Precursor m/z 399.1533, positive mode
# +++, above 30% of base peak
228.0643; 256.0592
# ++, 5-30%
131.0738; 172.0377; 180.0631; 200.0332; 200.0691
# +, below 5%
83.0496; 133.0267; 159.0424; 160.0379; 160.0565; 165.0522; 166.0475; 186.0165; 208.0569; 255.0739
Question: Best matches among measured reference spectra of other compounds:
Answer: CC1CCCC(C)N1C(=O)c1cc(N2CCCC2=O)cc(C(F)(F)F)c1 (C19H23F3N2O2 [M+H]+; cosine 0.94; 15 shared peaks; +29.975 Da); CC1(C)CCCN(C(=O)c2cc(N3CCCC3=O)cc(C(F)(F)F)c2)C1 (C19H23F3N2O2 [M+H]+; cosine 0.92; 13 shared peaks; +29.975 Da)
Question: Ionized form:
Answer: [M+H]+
Question: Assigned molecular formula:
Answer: C19H21F3N2O4
Question: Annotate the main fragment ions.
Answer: 256.0592 C12H9F3NO2+, 228.0643 C11H9F3NO+, 200.0691 C10H9F3N+, 172.0377 C8H5F3N+
Question: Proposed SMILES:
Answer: O=C1CCCN1c1cc(C(=O)N2CCOCC23CCOC3)cc(C(F)(F)F)c1
Question: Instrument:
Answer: Bruker timsTOF Pro 2
Question: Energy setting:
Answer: 60 eV
Question: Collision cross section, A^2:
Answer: 190.3
